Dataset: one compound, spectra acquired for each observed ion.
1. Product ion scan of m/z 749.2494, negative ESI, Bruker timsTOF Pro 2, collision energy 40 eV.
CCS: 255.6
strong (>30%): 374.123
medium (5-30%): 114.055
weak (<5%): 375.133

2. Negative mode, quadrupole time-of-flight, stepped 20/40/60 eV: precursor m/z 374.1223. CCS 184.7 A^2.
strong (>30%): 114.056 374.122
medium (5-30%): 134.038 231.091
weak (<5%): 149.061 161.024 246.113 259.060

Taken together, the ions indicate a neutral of 375.1283 from 749.2494 as [2M-H]-, 375.1296 from 374.1223 as [M-H]-.
{"formula": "C17H20F3NO5", "fragments": "from the [M-H]- precursor, 246.113 C14H16NO3-; 149.061 C9H9O2-; 134.038 C8H6O2-; 114.056 C5H8NO2-", "smiles": "COc1cc(CCC(=O)N2CCCC2C(=O)O)ccc1OCC(F)(F)F"}
